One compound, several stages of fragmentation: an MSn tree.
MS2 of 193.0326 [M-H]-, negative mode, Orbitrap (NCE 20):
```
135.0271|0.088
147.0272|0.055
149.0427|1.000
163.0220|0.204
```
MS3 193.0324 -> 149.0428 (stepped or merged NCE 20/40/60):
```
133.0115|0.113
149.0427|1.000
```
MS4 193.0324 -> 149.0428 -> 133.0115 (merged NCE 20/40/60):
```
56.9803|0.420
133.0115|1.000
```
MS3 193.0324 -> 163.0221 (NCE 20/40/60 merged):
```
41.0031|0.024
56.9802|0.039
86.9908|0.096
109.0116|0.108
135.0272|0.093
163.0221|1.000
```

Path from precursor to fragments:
C10H9O2S- -(CO2)-> C9H9S- -(CH4)-> C8H5S-
C10H9O2S- -(CH2O)-> C9H7OS-
Question: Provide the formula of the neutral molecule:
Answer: C10H10O2S
Question: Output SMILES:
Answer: O=C(O)C1CCSc2ccccc21
Question: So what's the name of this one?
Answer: Thiochroman-4-carboxylic Acid
